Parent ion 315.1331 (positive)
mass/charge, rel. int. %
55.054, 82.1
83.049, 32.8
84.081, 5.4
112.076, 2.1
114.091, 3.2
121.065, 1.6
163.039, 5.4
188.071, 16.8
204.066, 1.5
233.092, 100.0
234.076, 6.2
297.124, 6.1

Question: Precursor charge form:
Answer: [M+H]+
Question: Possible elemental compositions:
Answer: C14H22ClF3O2 (-0.7 ppm), C17H18N2O4 (-2.7 ppm), C16H21F2O2P (+3.5 ppm); 23 CHNOPSFCl formulas within 5 ppm
Question: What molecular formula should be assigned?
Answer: C17H18N2O4
Question: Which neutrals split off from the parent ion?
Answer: H2O (water) to 297.124
Question: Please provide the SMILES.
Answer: O=C(NCc1cc(-c2ccc3c(c2)OCCO3)on1)C1CCC1
Question: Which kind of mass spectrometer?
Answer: Orbitrap ID-X
Question: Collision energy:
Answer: NCE 30
